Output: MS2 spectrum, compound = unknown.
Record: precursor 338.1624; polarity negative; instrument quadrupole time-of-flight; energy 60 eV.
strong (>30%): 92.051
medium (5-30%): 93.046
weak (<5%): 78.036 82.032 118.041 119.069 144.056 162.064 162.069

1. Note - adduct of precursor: [M-H]-
2. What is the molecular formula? C18H21N5O2
3. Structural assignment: NC(=O)c1cc(N2CCN(CC(=O)Nc3ccccc3)CC2)ccn1
4. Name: 4-{4-[(phenylcarbamoyl)methyl]piperazin-1-yl}pyridine-2-carboxamide
